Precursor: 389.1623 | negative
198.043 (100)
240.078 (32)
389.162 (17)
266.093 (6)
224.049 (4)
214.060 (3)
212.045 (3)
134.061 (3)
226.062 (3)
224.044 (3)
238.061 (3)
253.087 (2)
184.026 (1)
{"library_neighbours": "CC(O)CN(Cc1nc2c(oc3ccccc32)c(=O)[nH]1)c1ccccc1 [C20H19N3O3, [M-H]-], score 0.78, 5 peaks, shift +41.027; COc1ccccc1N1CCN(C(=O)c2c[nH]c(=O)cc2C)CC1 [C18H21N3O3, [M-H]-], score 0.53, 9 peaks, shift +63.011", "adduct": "[M-H]-", "formula": "C22H22N4O3", "fragments": "266.093 C15H12N3O2-, 240.078 C13H10N3O2-, 214.060 C11H8N3O2-, 212.045 C11H6N3O2-, 198.043 C11H6N2O2-", "smiles": "COc1ccccc1N1CCN(Cc2nc3c(oc4ccccc43)c(=O)[nH]2)CC1", "instrument": "Bruker timsTOF Pro 2", "collision_energy": "40 eV", "ccs": "201.3"}
